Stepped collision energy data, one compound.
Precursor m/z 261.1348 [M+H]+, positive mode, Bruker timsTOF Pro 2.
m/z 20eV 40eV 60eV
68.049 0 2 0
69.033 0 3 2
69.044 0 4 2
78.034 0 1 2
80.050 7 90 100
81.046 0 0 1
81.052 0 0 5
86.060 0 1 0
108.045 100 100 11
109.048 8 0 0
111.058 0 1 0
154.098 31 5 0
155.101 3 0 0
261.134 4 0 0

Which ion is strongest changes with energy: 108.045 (C6H6NO+) at the low end, 80.050 (C5H6N+) at the high end.
{"formula": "C13H16N4O2", "smiles": "c1ccc(CC(=O)NC2CC(O)C2n2cccn2)[nH]1", "name": "N-[(1S,2R,3R)-3-hydroxy-2-(1H-pyrazol-1-yl)cyclobutyl]-2-(1H-pyrrol-2-yl)acetamide"}
